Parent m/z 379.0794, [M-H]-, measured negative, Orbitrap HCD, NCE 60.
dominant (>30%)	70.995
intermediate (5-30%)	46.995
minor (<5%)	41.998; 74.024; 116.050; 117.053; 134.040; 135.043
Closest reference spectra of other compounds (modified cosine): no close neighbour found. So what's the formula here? C17H20N2O4S2. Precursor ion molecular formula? C17H19N2O4S2-. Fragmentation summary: 46.995 CH3S-. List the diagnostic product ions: 41.998 = cyanate. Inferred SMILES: COc1cccc(-c2nc(C)c(C(=O)NC(CCSC)C(=O)O)s2)c1. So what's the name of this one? (2S)-2-[[2-(3-methoxyphenyl)-4-methyl-1,3-thiazole-5-carbonyl]amino]-4-methylsulfanylbutanoic acid.
